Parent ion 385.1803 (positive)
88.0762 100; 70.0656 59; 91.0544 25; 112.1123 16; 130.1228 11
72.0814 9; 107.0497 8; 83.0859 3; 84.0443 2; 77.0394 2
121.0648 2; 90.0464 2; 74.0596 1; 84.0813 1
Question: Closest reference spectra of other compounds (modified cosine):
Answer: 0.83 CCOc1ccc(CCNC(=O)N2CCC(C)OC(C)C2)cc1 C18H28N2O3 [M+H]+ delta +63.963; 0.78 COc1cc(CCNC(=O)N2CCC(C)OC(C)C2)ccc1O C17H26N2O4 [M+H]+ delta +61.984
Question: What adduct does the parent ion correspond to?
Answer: [M+H]+
Question: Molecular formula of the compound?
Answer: C18H28N2O5S
Question: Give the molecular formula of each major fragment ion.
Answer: 91.0544 C7H7+, 88.0762 C4H10NO+, 70.0656 C4H8N+
Question: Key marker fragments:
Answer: 91.0544 = benzyl/tropylium
Question: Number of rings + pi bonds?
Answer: 6
Question: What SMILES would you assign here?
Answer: COCCS(=O)(=O)c1ccc(CNC(=O)N2CCC(C)OC(C)C2)cc1
Question: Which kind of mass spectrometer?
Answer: Bruker timsTOF Pro 2
Question: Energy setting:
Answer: 60 eV
Question: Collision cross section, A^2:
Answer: 197.8
